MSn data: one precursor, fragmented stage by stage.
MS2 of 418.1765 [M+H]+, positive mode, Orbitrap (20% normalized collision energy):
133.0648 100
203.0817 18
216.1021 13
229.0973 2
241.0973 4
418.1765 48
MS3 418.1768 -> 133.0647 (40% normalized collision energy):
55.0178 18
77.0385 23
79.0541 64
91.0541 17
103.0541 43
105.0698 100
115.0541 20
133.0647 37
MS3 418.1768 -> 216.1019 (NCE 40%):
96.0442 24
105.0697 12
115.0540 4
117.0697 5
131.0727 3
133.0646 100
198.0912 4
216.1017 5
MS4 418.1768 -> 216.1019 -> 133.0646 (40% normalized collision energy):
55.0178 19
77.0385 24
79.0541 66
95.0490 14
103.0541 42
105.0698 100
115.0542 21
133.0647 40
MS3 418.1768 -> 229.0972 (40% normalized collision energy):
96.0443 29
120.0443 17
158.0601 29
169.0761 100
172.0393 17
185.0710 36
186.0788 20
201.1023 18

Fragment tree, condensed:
C24H24N3O4+ -(C15H15N3O3)-> C9H9O+
C24H24N3O4+ -(C11H10N2O2)-> C13H14NO2+ -(C4H5NO)-> C9H9O+
C24H24N3O4+ -(C11H11NO2)-> C13H13N2O2+
1. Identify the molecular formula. C24H23N3O4
2. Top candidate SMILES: COc1ccccc1-c1ccc(=O)n(C2CN(C(=O)C3OCCc4ccccc43)C2)n1
